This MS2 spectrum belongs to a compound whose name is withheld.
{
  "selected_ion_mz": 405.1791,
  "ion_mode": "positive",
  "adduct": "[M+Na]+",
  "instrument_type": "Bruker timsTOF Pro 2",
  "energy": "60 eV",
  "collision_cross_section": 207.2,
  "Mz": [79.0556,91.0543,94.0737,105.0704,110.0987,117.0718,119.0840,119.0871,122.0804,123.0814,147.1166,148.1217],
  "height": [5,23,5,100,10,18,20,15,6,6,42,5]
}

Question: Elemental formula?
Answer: C22H26N2O4
Question: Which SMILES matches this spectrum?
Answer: CCCc1ccc(C(C)N(CC(N)=O)C(=O)c2ccc3c(c2)OCCO3)cc1
